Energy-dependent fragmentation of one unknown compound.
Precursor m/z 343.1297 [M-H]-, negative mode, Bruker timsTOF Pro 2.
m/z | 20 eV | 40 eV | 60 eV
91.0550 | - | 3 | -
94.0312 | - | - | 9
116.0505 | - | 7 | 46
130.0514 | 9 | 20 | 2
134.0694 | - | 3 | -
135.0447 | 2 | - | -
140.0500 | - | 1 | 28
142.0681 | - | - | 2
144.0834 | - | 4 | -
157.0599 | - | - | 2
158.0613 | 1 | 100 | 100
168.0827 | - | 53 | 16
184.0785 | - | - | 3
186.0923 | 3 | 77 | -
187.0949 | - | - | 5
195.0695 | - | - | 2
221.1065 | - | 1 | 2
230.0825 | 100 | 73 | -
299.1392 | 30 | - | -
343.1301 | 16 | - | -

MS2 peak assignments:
299.1392 C17H19N2O3-; 186.0923 C12H12NO-; 168.0827 C12H10N-; 158.0613 C10H8NO-; 140.0500 C10H6N-; 130.0514 C5H8NO3-; 116.0505 C8H6N-
Elemental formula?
C18H20N2O5
Please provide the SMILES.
Cc1ccc(-c2cnc(CCC(=O)N3CCOCC3C(=O)O)o2)cc1
